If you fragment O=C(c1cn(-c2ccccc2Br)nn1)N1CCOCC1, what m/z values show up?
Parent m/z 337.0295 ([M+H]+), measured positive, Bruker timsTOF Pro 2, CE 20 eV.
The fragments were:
70.0288 : 0.15 = C3H4NO+, 110.0605 : 0.11, 114.0551 : 0.41 = C5H8NO2+, 128.0711 : 0.13, 143.0730 : 0.12, 145.0525 : 0.18 = C7H5N4+, 202.1102 : 0.11, 221.9552 : 1.00, 223.9712 : 0.48, 230.1042 : 0.09
Ion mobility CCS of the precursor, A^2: 165.7
